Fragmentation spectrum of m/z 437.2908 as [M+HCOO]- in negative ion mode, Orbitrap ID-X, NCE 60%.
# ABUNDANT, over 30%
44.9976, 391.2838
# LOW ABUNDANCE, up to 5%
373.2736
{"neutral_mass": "392.2927", "precursor_ion": "C25H41O6-", "fragments": "391.2838 C24H39O4-, 44.9976 CHO2-", "neutral_losses": "CH2O2 (formic acid from the adduct) to 391.2838", "formula": "C24H40O4", "rdbe": "5", "class": "Lipids and lipid-like molecules > Steroids and steroid derivatives > Bile acids, alcohols and derivatives", "np_class": "Terpenoids; Steroids", "groups": "carboxylic acid; alcohol; steroid-type tetracycle", "smiles": "CC(CCC(=O)O)C1CCC2C3CC(O)C4CC(O)CCC4(C)C3CCC12C", "name": "Hyodeoxycholic acid", "reported_from": "Mus musculus, Ginkgo biloba"}
